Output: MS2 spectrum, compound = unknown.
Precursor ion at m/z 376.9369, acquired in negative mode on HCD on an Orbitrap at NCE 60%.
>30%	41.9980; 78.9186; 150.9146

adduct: [M+Cl]-
neutral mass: 341.9674
precursor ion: C12H11BrClN2O3S-
fragments: 78.9186 Br-, 41.9980 CNO-
diagnostic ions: 78.9186 = bromide; 41.9980 = cyanate
formula: C12H11BrN2O3S
rdbe: 8
groups: amide, furan, thiophene, aryl bromide
smiles: O=C(NCCNC(=O)c1cccs1)c1ccc(Br)o1
name: 5-bromo-N-{2-[(2-thienylcarbonyl)amino]ethyl}-2-furamide
